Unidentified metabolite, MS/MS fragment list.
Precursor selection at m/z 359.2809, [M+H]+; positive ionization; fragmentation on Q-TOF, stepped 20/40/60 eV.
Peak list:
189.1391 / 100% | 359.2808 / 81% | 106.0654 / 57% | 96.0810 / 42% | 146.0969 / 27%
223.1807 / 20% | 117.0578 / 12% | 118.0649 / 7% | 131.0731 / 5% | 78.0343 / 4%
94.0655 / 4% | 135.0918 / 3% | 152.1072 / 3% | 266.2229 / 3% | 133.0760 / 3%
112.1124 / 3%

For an [M+H]+ ion, the uncharged species has mass 359.2809 - 1.0073 = 358.2736 Da.
Q: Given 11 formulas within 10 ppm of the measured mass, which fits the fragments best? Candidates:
C21H34N4O +1.0 ppm, 100%
C18H35FN4O2 -2.2 ppm, 31%
C14H31FN10 +5.3 ppm, 52%
Result: C21H34N4O explains the most MS/MS signal at +1.0 ppm, RDBE 7.
Can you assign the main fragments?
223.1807 C13H23N2O+, loss of C8H12N2
189.1391 C12H17N2+, loss of C9H18N2O
146.0969 C10H12N+, loss of C11H23N3O
131.0731 C9H9N+, loss of C12H26N3O
118.0649 C8H8N+, loss of C13H27N3O
117.0578 C8H7N+, loss of C13H28N3O
106.0654 C7H8N+, loss of C14H27N3O
96.0810 C6H10N+, loss of C15H25N3O
78.0343 C5H4N+, loss of C16H31N3O
Matched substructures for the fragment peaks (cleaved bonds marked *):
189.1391 *C1CCN(CCc2ccccn2)CC1
106.0654 *CCc1ccccn1
96.0810 *CN1CCC(*)CC1
78.0343 *c1ccccn1
Structure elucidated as CC(C)N1CCCC(N(C)C2CCN(CCc3ccccn3)CC2)C1=O; its formula is C21H34N4O.
